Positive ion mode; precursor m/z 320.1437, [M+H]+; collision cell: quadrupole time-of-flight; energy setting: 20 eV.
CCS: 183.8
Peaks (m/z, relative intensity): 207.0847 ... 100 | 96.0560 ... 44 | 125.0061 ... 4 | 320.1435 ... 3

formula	C16H21N3O2S
fragments	207.0847 C12H15OS+; 125.0061 C6H5OS+; 96.0560 C4H6N3+
smiles	C1CCCCC1c1ccc(S(=O)(=O)Cc2cnn(C)n2)cc1
